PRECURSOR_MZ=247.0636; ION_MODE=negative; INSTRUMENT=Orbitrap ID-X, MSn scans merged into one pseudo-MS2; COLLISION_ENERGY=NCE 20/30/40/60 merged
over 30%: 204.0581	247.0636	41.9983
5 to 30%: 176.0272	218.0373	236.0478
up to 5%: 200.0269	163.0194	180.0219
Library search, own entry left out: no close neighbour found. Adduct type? [M-H]-. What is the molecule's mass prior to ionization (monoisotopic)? 248.0716. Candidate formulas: C11H17FOS2 (+1.6 ppm), C13H13ClN2O (-3.1 ppm), C10H16O5S (-3.9 ppm), C8H10F2N4O3 (-4.9 ppm); 12 CHNOPSFCl formulas within 5 ppm. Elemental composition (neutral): C13H13ClN2O. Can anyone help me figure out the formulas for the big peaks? 218.0373 C12H9ClNO-, 204.0581 C12H11ClN-, 176.0272 C10H7ClN-, 41.9983 CNO-. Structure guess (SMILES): C1Cc2c([nH]c3ccc(Cl)cc23)C(C(N)=O)C1.
